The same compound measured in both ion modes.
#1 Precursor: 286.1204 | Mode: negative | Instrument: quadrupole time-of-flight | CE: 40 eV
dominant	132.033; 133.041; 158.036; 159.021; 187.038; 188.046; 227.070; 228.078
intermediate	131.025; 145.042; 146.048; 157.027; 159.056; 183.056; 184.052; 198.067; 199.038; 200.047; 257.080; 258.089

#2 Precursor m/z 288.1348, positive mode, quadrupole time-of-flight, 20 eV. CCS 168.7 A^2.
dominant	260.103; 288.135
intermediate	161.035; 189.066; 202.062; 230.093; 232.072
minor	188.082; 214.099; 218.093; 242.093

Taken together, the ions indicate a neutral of 287.1277 from 286.1204 as [M-H]-, 287.1275 from 288.1348 as [M+H]+.
Q: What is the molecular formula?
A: C15H17N3O3
Q: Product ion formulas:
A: from the [M+H]+ precursor, 260.103 C13H14N3O3+, 232.072 C11H10N3O3+, 230.093 C12H12N3O2+, 189.066 C10H9N2O2+, 161.035 C8H5N2O2+
Q: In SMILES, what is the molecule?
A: CCOc1nc2cc(C(=O)N3CCC34COC4)ccc2[nH]1
Q: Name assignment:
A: 2-ethoxy-5-{6-oxa-1-azaspiro[3.3]heptane-1-carbonyl}-1H-1,3-benzodiazole
